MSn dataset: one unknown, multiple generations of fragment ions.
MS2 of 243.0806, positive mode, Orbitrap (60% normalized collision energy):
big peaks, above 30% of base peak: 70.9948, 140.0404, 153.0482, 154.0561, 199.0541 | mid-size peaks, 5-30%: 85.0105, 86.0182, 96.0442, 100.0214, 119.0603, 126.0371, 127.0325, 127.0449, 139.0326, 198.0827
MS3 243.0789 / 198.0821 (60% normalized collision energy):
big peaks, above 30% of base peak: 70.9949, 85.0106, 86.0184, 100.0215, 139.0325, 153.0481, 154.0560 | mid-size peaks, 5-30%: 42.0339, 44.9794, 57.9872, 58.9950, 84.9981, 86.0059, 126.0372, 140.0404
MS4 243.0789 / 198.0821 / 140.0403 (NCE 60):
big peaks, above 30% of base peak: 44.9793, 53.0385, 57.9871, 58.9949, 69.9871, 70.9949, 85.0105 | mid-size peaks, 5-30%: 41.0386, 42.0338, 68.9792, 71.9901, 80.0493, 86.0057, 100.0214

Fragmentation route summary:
C10H15N2O3S+, minus CHO2 gives C9H14N2OS+, minus C3H6O gives C6H8N2S+
{"adduct": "[M+H]+", "formula": "C10H14N2O3S", "name": "2-[4-methyl-2-(morpholin-4-yl)-1,3-thiazol-5-yl]acetic acid", "smiles": "C(C(=O)O)c1sc(N2CCOCC2)nc1C"}
